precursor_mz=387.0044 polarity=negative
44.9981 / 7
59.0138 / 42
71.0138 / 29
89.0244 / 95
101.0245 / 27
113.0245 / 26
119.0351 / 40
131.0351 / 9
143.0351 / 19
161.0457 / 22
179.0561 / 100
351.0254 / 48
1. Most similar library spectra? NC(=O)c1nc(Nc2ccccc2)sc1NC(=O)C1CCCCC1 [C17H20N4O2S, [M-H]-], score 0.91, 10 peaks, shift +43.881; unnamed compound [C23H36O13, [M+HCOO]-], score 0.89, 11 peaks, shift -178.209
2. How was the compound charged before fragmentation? [M+Cl]-
3. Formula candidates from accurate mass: C16H13ClO7 (+0.1 ppm), C16H9N4O4P (-3.2 ppm), C8H16ClF2N4O3PS (+3.6 ppm); 75 CHNOPSFCl formulas within 5 ppm
4. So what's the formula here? C16H13ClO7
5. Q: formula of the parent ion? C16H13Cl2O7-
6. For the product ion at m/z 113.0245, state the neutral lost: C11H8Cl2O4
7. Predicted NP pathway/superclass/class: Shikimates and Phenylpropanoids; Coumarins; Isocoumarins
8. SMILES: COC1=C(Cl)C(C)(O)c2c(oc(=O)c3c(O)cc(OC)cc23)C1=O
9. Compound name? (1R)-2-chloro-1,7-dihydroxy-3,9-dimethoxy-1-methylbenzo[c]chromene-4,6-dione
10. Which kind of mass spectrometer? Orbitrap ID-X
11. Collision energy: 20% (normalized)
